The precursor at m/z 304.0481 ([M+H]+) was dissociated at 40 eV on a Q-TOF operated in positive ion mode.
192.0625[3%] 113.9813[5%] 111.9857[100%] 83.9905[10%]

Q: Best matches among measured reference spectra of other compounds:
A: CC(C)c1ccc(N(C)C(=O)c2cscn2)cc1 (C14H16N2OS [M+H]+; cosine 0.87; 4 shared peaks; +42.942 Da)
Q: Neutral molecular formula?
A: C10H8F3N5OS
Q: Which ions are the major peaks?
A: 111.9857 C4H2NOS+; 83.9905 C3H2NS+
Q: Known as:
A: 4-[3-(trifluoromethyl)-5H,6H,7H,8H-[1,2,4]triazolo[4,3-a]pyrazine-7-carbonyl]-1,3-thiazole
Q: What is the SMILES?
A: O=C(c1cscn1)N1CCn2c(nnc2C(F)(F)F)C1
